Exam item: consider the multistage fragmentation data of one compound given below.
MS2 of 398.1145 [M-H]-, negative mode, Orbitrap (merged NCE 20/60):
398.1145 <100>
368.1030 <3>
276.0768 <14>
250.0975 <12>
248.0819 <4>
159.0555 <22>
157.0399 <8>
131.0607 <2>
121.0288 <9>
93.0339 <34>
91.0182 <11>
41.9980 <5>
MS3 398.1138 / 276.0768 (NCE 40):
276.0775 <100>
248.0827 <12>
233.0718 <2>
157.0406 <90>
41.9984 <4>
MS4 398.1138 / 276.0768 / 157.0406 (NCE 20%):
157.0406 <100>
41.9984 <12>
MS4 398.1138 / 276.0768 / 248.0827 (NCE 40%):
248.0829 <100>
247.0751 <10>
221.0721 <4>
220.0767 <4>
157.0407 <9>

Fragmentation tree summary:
C23H16N3O4-, minus C7H6O2 gives C16H10N3O2-, minus C7H5NO gives C9H5N2O-
C23H16N3O4-, minus C7H6O2 gives C16H10N3O2-, minus CO gives C15H10N3O-
formula	C23H17N3O4
smiles	Cc1nc2ccccc2c(=O)n1-c1cccc(NC(=O)c2ccc3c(c2)OCO3)c1
